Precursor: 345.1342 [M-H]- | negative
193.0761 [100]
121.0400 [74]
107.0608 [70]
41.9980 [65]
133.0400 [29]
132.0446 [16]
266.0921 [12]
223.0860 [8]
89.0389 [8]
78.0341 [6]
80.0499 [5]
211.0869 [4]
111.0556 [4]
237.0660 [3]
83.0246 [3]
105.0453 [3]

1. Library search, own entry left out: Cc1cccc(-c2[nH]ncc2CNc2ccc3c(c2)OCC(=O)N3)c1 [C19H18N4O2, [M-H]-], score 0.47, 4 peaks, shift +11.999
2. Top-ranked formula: C20H18N4O2
3. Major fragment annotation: 266.0921 C15H12N3O2-; 223.0860 C14H11N2O-; 193.0761 C13H9N2-; 133.0400 C7H5N2O-; 132.0446 C8H6NO-; 121.0400 C6H5N2O-; 107.0608 C6H7N2-; 41.9980 CNO-
4. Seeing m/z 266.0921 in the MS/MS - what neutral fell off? C5H5N
5. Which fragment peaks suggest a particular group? 41.9980 = cyanate
6. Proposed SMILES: c1(C)ccnc(NC(=O)c2cccc(NC(=O)c3cccnc3)c2C)c1
7. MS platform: Orbitrap ID-X
8. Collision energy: 60% (normalized)
